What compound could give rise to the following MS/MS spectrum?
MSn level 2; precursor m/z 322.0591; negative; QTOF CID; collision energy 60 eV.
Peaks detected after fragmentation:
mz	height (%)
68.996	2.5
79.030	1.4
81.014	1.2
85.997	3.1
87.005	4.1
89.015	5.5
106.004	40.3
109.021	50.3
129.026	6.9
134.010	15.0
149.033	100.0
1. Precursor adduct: [M-H]-
2. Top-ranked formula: C10H12F3N5O2S
3. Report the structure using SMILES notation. Cc1n[nH]c(C)c1NS(=O)(=O)c1cn(C)nc1C(F)(F)F
4. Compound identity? N-(3,5-dimethyl-1H-pyrazol-4-yl)-1-methyl-3-(trifluoromethyl)-1H-pyrazole-4-sulfonamide
